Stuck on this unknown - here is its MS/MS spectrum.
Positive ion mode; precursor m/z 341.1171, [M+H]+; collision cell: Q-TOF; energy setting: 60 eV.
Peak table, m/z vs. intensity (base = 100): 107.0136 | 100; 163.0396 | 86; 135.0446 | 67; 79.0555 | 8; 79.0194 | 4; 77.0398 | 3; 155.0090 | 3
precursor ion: C15H21N2O5S+
diagnostic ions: 77.0398 = phenyl
formula: C15H20N2O5S
smiles: CS(=O)(=O)NC1CCN(C(=O)c2ccc3c(c2)OCCO3)CC1
